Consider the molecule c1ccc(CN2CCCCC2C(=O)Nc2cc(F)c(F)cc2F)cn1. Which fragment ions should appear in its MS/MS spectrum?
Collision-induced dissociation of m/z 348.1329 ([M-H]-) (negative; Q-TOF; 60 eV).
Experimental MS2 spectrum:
#mz	height	label
78.035	7	C5H4N-
92.050	51	C6H6N-
92.054	22
99.005	26
106.010	46	C6HFN-
126.019	8
127.000	37
143.017	5
146.021	100	C6H3F3N-
153.025	14
235.069	19	C12H9F2N2O-
CCS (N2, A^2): 180.6
